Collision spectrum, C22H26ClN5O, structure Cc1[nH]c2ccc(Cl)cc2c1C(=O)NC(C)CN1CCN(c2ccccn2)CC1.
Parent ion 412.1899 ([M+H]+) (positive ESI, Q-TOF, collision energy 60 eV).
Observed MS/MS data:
- MAJOR [over 30%]: 192.021
- MODERATE [5 to 30%]: 121.077 147.092 164.026 249.080
- MINOR [up to 5%]: 128.050
